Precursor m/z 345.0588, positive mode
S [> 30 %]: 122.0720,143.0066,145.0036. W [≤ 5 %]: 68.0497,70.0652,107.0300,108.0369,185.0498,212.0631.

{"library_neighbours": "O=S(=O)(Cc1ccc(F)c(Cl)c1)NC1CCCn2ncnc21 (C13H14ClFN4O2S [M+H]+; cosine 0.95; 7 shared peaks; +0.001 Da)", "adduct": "[M+H]+", "neutral_mass": "344.0510", "formula": "C13H14ClFN4O2S", "precursor_ion": "C13H15ClFN4O2S+", "smiles": "O=S(=O)(Cc1cc(Cl)ccc1F)NC1CCCn2ncnc21", "name": "1-(5-chloro-2-fluorophenyl)-N-{5H,6H,7H,8H-[1,2,4]triazolo[1,5-a]pyridin-8-yl}methanesulfonamide", "instrument": "Bruker timsTOF Pro 2", "collision_energy": "40 eV", "ccs": "170.2"}
